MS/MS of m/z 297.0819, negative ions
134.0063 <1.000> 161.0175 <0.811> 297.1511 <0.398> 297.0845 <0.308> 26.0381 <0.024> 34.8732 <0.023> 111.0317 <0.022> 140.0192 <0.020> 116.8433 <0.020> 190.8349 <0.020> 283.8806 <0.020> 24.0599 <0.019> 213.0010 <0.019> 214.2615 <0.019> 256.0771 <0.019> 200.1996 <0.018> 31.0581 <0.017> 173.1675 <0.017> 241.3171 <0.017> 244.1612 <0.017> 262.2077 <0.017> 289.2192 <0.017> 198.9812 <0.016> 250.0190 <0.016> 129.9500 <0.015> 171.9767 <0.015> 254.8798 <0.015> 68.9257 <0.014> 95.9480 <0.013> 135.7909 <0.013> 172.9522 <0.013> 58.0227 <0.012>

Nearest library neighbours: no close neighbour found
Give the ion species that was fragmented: [M-H]-
Candidate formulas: C15H14N4OS (+1.2 ppm), C7H15F5N4OS (+1.7 ppm), C12H21ClFO3P (-3.1 ppm), C10H9F3N8 (-3.5 ppm), C10H20FN2O3PS (-8.2 ppm); 44 CHNOPSFCl formulas within 10 ppm
What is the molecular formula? C15H14N4OS
Propose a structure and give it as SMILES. CC(NC(=O)c1ccc[nH]1)c1nc(-c2cccnc2)cs1
Instrument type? Bruker timsTOF Pro 2
Collision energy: stepped 20/40/60 eV
CCS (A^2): 185.3
